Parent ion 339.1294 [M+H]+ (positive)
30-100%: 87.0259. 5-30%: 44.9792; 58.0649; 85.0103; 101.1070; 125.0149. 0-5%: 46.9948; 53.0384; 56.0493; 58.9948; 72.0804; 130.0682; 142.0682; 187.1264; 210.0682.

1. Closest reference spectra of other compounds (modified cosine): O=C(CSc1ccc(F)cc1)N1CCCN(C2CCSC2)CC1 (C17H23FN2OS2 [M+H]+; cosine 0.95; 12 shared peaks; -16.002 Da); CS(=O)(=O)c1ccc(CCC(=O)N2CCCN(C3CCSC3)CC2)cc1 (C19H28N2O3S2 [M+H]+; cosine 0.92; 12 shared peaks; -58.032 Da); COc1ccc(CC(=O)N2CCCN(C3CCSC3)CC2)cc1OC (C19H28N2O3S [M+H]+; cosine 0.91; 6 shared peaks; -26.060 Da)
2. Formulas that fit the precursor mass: C17H23ClN2OS (+0.5 ppm), C10H22F3N2O5P (+0.8 ppm), C14H24ClFN2O2S (-2.9 ppm), C14H21ClF2N2O3 (+3.7 ppm); 34 CHNOPSFCl formulas within 5 ppm
3. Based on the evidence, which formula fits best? C17H23ClN2OS
4. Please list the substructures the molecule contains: amide, tertiary amine, thioether, benzene ring, aryl chloride
5. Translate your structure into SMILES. O=C(Cc1ccccc1Cl)N1CCCN(C2CCSC2)CC1
6. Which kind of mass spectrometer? Orbitrap ID-X
7. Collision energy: NCE 60
